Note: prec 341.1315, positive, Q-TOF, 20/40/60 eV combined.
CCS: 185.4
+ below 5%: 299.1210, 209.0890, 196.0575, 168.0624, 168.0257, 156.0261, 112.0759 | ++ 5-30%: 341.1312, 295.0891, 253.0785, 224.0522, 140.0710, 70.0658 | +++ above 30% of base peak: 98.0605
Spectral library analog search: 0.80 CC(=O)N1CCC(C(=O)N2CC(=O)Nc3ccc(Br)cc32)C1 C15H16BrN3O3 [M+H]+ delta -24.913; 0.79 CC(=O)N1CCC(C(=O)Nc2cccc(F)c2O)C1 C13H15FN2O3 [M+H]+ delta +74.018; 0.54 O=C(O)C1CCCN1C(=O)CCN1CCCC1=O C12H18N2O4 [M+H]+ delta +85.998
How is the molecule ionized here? [M+H]+
Neutral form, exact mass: 340.1235
Chemical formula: C16H18F2N2O4
Note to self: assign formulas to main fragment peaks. 295.0891 C14H13F2N2O3+; 224.0522 C11H8F2NO2+; 140.0710 C7H10NO2+; 98.0605 C5H8NO+; 70.0658 C4H8N+
Can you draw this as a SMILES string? C(=O)(Nc1cc(F)c(F)cc1C(=O)OCC)C1CCN(C(C)=O)C1
Name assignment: ethyl 2-(1-acetylpyrrolidine-3-amido)-4,5-difluorobenzoate
